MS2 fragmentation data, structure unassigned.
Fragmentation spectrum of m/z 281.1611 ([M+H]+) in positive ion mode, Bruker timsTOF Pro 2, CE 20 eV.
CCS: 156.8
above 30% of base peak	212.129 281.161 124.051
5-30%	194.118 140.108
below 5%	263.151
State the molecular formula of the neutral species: C13H20N4O3. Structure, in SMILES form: O=C(O)CCC1CCCN(C(=O)CCn2cncn2)C1. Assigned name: 3-{1-[3-(1H-1,2,4-triazol-1-yl)propanoyl]piperidin-3-yl}propanoic acid.
